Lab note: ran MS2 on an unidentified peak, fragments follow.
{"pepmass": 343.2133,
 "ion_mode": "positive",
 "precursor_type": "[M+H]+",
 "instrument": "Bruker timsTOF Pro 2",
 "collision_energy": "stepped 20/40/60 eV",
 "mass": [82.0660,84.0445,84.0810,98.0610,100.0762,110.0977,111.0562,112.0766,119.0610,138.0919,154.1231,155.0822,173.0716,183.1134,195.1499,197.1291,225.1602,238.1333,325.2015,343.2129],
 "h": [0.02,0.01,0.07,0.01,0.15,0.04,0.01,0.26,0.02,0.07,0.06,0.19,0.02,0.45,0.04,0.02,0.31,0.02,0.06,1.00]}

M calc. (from [M+H]+): 343.2133 - 1.0073 = 342.2060 Da
34 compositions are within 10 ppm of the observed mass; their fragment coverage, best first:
C19H26N4O2 +1.3 ppm, 100%
C17H31N2O3P -3.5 ppm, 96%
C16H27FN4O3 -2.0 ppm, 95%
C16H30N4O2S -8.5 ppm, 95%
Selected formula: C19H26N4O2 (error +1.3 ppm, RDBE 9).
Annotated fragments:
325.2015 C19H25N4O+, loss of water (H2O)
225.1602 C12H21N2O2+, loss of C7H6N2
183.1134 C9H15N2O2+, loss of C10H12N2
155.0822 C7H11N2O2+, loss of C12H16N2
154.1231 C9H16NO+, loss of C10H11N3O
138.0919 C8H12NO+, loss of C11H15N3O
112.0766 C6H10NO+, loss of C13H17N3O
100.0762 C5H10NO+, loss of C14H17N3O; methylene-morpholinium
84.0810 C5H10N+, loss of C14H17N3O2
Observed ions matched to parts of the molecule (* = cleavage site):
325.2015 *CCN(CC*)C1CN(C(=O)CCn2cnc3ccccc32)CC1C
225.1602 *CCC(=O)N1CC(C)C(N2CCOCC2)C1
183.1134 *C(=O)N1CC(*)C(N2CCOCC2)C1
154.1231 *CC(C)C(C*)N1CCOCC1
Final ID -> CC1CN(C(=O)CCn2cnc3ccccc32)CC1N1CCOCC1 | C19H26N4O2
